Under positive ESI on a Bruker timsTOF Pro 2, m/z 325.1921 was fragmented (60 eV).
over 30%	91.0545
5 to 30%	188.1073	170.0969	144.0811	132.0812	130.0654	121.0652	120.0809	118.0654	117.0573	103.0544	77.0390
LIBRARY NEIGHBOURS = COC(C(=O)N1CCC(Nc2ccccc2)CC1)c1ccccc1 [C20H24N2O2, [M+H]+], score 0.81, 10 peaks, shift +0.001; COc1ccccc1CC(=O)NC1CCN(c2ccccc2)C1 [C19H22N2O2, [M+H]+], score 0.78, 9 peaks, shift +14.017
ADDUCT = [M+H]+
FORMULA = C20H24N2O2
DIAGNOSTIC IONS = 91.0545 = benzyl/tropylium; 77.0390 = phenyl
SMILES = COc1ccccc1CNC(C)c1cccc(N2CCCC2=O)c1
